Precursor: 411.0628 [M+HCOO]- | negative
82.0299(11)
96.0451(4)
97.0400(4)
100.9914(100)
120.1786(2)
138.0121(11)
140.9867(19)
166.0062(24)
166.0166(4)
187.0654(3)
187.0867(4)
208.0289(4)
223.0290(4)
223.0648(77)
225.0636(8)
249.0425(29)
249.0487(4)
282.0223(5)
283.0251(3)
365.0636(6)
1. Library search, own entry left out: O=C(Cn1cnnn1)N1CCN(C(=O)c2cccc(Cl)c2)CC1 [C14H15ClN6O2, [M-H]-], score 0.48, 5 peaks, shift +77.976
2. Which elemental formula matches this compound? C16H16Cl2N4O2
3. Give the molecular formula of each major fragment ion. 223.0648 C11H12ClN2O-, 187.0867 C11H11N2O-, 166.0166 C7H5ClN3-, 166.0062 C8H5ClNO-, 140.9867 C5H2ClN2O-, 138.0121 C7H5ClN-, 100.9914 C3H2ClN2-, 82.0299 C4H4NO-
4. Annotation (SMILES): O=C(Cn1cc(Cl)cn1)N1CCN(Cc2ccc(Cl)cc2)C(=O)C1
5. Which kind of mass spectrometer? Bruker timsTOF Pro 2
6. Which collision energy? 40 eV
7. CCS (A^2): 195.7
